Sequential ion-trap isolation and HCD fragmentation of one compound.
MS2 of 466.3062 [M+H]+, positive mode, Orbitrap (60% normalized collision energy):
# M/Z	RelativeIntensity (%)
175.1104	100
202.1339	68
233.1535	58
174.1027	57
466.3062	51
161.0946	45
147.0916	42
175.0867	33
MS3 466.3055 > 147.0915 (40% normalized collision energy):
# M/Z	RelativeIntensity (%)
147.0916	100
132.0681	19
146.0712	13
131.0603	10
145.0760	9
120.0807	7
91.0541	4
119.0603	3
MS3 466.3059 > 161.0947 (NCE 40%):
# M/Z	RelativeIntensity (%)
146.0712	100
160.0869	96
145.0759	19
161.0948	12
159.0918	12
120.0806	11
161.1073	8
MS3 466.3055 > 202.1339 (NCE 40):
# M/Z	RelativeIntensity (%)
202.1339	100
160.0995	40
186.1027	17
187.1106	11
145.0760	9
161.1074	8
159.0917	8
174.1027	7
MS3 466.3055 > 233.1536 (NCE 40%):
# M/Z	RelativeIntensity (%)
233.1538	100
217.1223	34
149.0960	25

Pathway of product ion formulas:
C28H40N3O3+ -(C19H29NO3)-> C9H11N2+
C28H40N3O3+ -(C19H29O3)-> C9H11N3+
C28H40N3O3+ -(C16H24O3)-> C12H16N3+
C28H40N3O3+ -(C13H19N3O)-> C15H21O2+
Q: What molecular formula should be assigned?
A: C28H39N3O3
Q: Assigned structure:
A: OCCCNc1nc2cc(C)c(C)cc2n1CC(=O)c1cc(C(C)(C)C)c(O)c(C(C)(C)C)c1
